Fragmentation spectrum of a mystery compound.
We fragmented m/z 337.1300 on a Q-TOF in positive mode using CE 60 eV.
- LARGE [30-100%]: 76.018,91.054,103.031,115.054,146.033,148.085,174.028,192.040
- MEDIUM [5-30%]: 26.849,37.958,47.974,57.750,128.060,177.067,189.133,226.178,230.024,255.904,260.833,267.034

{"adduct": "[M+H]+", "formula": "C18H16N4O3", "smiles": "COc1cccc2c1CCC2NC(=O)c1cc2c(=O)[nH]cnc2cn1"}
